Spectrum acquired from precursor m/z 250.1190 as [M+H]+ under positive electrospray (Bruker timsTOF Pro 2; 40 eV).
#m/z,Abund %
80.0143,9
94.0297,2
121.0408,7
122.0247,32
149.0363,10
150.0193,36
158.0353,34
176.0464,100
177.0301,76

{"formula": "C12H15N3O3", "precursor_ion": "C12H16N3O3+", "fragments": "177.0301 C8H5N2O3+; 176.0464 C8H6N3O2+; 158.0353 C8H4N3O+; 149.0363 C7H5N2O2+; 121.0408 C6H5N2O+", "smiles": "Cc1oc2nc[nH]c(=O)c2c1C(=O)NCC(C)C", "name": "6-methyl-N-(2-methylpropyl)-4-oxo-3H,4H-furo[2,3-d]pyrimidine-5-carboxamide"}
